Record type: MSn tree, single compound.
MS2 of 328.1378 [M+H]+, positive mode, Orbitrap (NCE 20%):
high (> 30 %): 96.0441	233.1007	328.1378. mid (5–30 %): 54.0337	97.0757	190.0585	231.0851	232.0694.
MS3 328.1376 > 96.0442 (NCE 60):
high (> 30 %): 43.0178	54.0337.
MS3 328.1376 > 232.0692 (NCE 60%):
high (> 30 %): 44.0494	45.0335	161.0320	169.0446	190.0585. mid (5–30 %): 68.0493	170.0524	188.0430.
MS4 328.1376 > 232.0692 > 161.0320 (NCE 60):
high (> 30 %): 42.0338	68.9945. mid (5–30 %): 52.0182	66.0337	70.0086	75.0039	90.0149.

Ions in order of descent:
C14H17F3N5O+ -(C9H11F3N4)-> C5H6NO+
Question: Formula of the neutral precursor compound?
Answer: C14H16F3N5O
Question: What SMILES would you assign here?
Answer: Cc1oncc1CN1CCN(c2nccc(C(F)(F)F)n2)CC1
Question: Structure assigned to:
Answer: 2-{4-[(5-methyl-1,2-oxazol-4-yl)methyl]piperazin-1-yl}-4-(trifluoromethyl)pyrimidine
